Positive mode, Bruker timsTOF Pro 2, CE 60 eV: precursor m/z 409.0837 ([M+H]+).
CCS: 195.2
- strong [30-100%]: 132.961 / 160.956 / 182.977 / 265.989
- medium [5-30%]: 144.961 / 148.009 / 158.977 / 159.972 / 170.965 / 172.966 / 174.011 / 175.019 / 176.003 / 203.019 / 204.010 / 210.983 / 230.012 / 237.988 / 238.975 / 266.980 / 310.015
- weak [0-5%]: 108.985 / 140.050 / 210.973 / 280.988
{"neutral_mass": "408.0756", "precursor_ion": "C18H19Cl2N4O3+", "fragments": "310.015 C13H10Cl2N3O2+, 265.989 C11H6Cl2N3O+, 160.956 C6H3Cl2O+, 144.961 C6H3Cl2+, 132.961 C5H3Cl2+", "formula": "C18H18Cl2N4O3", "rdbe": "11", "groups": "amide, lactam, benzene ring, piperazine, aryl chloride", "smiles": "CCCC1C(=O)NCCN1C(=O)c1ccc(Oc2cccc(Cl)c2Cl)nn1"}
